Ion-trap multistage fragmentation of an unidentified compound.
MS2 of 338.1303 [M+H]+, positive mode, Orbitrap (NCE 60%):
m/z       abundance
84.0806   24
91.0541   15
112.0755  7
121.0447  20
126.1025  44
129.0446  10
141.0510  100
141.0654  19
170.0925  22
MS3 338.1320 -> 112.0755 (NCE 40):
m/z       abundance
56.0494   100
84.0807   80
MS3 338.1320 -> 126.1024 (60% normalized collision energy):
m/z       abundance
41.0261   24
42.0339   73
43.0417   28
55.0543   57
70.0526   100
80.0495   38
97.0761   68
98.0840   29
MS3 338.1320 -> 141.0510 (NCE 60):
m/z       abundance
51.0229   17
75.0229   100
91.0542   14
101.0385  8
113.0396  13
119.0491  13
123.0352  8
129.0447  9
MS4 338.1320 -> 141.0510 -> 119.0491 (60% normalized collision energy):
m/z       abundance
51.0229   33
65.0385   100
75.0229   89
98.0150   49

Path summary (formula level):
C16H18F2N3O3+ -(C10H8F2N2O2)-> C6H10NO+
C16H18F2N3O3+ -(C10H6F2O3)-> C6H12N3+
C16H18F2N3O3+ -(C8H11N3O3)-> C8H7F2+
What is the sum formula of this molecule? C16H17F2N3O3
Structure, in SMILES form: C1C(c2n[nH]c(=O)o2)CCCN1C(=O)CCc1cccc(F)c1F
